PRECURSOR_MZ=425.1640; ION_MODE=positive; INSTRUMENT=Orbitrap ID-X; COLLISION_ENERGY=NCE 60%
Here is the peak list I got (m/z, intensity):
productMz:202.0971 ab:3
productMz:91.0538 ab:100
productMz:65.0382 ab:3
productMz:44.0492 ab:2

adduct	[M+H]+
formula	C22H24N4O3S
smiles	N#Cc1cc2c(nc1N1CC3CN(S(=O)(=O)Cc4ccccc4)CC3C1)CCOC2
